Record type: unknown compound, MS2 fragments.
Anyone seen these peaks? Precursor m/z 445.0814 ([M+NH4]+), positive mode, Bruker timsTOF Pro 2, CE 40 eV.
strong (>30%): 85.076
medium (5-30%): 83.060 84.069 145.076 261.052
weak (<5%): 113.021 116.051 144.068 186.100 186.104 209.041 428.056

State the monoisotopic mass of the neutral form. 427.0472
What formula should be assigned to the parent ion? C17H19F2N4O4S2+
State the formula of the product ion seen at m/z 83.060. C4H7N2+
Neutral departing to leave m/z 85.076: C13H10F2N2O4S2
Neutral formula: C17H15F2N3O4S2
Top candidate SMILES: N#Cc1ccccc1S(=O)(=O)N1CCN(S(=O)(=O)c2cc(F)ccc2F)CC1
